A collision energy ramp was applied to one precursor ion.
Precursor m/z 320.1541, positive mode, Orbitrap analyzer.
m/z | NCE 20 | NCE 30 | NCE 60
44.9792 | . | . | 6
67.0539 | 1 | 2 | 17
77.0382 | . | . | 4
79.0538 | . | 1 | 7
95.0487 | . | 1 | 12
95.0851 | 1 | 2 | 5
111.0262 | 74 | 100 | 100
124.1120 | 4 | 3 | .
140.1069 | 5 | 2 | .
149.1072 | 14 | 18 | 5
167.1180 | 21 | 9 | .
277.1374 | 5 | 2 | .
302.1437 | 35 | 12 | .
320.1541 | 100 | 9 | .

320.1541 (C15H22N5OS+) rules the low-energy spectrum, and 111.0262 (C6H7S+) rules the high-energy one.
{"adduct": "[M+H]+", "fragments": "302.1437 C15H20N5S+, 111.0262 C6H7S+, 95.0487 C6H7O+, 67.0539 C5H7+", "formula": "C15H21N5OS", "smiles": "OC1CCC2CN(c3nnnn3CCc3cccs3)CC2C1"}
